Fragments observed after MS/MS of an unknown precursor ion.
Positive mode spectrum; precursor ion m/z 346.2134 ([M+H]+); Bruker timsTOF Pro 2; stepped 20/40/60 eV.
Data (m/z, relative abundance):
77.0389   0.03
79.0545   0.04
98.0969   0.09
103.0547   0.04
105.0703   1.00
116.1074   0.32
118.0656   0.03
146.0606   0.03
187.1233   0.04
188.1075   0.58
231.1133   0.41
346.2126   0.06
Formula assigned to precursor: C19H28N3O3+
What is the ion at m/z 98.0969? C6H12N+
Give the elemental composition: C19H27N3O3
RDBE: 8
Any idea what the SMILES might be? CC1CN(C(=O)NCc2ccccc2CN2CCCC2=O)CC(C)O1
Common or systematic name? 2,6-dimethyl-N-({2-[(2-oxopyrrolidin-1-yl)methyl]phenyl}methyl)morpholine-4-carboxamide
